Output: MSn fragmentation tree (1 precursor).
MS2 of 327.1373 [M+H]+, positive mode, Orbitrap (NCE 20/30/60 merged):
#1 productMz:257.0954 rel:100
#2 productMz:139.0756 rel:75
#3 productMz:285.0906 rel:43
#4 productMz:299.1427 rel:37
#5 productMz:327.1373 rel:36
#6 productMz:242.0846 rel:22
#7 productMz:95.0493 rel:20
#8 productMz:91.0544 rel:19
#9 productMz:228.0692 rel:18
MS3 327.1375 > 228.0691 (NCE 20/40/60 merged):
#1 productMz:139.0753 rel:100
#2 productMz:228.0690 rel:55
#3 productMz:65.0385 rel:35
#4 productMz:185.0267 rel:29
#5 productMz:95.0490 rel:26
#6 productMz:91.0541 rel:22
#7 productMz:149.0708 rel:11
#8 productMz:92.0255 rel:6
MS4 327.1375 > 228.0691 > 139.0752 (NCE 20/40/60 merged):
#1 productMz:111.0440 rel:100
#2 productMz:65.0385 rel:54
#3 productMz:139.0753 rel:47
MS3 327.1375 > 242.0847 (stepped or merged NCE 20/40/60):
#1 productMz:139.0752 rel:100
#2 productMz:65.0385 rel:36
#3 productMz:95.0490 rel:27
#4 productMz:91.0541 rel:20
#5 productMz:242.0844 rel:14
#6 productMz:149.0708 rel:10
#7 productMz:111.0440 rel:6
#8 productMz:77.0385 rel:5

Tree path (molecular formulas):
C15H23N2O4S+ -(C5H9NO)-> C10H14NO3S+
C15H23N2O4S+ -(C4H7NO)-> C11H16NO3S+
formula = C15H22N2O4S
smiles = CCOc1cccc(S(=O)(=O)N2CCN(C(C)C)C(=O)C2)c1
